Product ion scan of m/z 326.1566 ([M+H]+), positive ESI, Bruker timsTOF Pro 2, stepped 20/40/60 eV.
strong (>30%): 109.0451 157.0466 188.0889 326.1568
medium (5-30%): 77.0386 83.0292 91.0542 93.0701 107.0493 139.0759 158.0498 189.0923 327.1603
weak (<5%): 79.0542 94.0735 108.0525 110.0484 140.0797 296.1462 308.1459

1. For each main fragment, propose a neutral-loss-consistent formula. 308.1459 C17H20F2NO2+; 188.0889 C9H12F2NO+; 157.0466 C8H7F2O+; 109.0451 C7H6F+; 107.0493 C7H7O+; 93.0701 C7H9+; 91.0542 C7H7+; 77.0386 C6H5+
2. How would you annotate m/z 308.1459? C17H20F2NO2+
3. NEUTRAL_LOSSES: H2O (water) to 308.1459
4. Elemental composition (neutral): C17H21F2NO3
5. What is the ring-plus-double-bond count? 7
6. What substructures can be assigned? amide, benzene ring
7. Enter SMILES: CN(Cc1cccc(OC(F)F)c1)C(=O)C1CC12CCOCC2
